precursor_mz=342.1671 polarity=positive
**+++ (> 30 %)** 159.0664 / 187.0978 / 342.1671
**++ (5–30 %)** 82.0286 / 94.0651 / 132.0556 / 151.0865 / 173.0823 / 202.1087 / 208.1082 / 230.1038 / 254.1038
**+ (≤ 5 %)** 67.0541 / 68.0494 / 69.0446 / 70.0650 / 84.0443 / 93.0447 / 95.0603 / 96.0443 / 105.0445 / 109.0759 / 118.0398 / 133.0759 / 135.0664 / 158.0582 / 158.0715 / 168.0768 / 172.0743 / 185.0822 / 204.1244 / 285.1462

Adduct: [M+H]+
Candidate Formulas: C12H24FN3O7 (0.0 ppm), C16H19N7O2 (-0.6 ppm), C13H20FN7O3 (-3.9 ppm); 22 CHNOPSFCl formulas within 5 ppm
Formula: C16H19N7O2
Precursor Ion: C16H20N7O2+
Diagnostic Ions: 70.0650 = pyrrolinium (proline/pyrrolidine immonium)
Groups: pyrrolidine, pyrimidine
Smiles: Cn1c(N2CCC(Nc3ncnn4cccc34)C2)cc(=O)n(C)c1=O
Instrument: Orbitrap ID-X
Collision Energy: NCE 20/45/60 merged
